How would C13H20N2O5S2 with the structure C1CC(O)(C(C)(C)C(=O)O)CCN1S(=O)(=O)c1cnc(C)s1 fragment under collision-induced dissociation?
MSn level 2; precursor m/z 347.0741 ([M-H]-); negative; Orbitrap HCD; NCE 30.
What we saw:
m/z 347.074[0.10],259.021[0.40],188.979[0.03],176.979[0.03],162.022[0.15],125.017[0.02],87.045[1.00],69.034[0.02].
